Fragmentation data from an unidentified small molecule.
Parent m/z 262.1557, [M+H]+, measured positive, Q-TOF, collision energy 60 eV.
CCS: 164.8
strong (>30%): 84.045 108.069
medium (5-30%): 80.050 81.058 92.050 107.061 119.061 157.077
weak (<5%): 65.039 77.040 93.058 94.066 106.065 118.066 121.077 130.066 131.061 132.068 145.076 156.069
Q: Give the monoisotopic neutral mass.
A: 261.1477
Q: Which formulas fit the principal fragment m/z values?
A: 157.077 C10H9N2+; 156.069 C10H8N2+; 132.068 C8H8N2+; 119.061 C7H7N2+; 108.069 C6H8N2+; 107.061 C6H7N2+; 92.050 C6H6N+; 84.045 C4H6NO+
Q: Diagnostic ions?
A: 77.040 = phenyl
Q: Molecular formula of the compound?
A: C14H19N3O2
Q: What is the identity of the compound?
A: 5-oxo-N-[2-(propylamino)phenyl]pyrrolidine-2-carboxamide
Q: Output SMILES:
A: CCCNc1ccccc1NC(=O)C1CCC(=O)N1
